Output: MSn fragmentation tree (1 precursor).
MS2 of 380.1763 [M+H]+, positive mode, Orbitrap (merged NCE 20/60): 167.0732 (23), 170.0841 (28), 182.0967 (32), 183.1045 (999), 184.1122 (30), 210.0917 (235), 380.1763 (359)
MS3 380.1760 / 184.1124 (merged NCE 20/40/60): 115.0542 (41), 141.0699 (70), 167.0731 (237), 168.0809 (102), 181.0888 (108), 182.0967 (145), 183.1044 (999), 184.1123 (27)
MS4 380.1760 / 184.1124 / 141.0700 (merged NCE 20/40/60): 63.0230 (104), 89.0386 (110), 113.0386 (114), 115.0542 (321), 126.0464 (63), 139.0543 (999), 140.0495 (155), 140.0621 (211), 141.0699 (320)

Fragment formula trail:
C25H22N3O+, minus C12H8N2O gives C13H14N+, minus C2H5N gives C11H9+
FORMULA	C25H21N3O
CLASS	Organoheterocyclic compounds > Pyridines and derivatives > Phenylpyridines
NAME	Wnt-C59
SMILES	Cc1cc(-c2ccc(CC(=O)Nc3ccc(-c4cccnc4)cc3)cc2)ccn1
